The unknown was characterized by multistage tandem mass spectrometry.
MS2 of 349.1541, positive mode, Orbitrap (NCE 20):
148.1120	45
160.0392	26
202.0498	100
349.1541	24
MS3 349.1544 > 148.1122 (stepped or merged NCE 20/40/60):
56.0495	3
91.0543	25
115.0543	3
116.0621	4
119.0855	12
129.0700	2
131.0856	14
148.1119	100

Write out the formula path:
C21H21N2O3+ -(C11H7NO3)-> C10H14N+
adduct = [M+H]+
formula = C21H20N2O3
smiles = CC1CN(C(=O)CCN2C(=O)c3ccccc3C2=O)Cc2ccccc21
